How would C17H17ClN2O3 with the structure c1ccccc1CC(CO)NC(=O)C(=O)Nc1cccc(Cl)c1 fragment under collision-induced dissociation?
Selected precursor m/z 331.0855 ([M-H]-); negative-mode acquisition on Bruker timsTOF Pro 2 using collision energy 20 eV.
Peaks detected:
88.0043:5
126.0113:50 [C6H5ClN-]
133.0650:4 [C9H9O-]
154.0068:5 [C7H5ClNO-]
176.0718:22 [C10H10NO2-]
197.0127:25 [C8H6ClN2O2-]
204.0666:8 [C11H10NO3-]
303.0901:2 [C16H16ClN2O2-]
331.0860:100 [C17H16ClN2O3-]
CCS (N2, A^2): 181.3
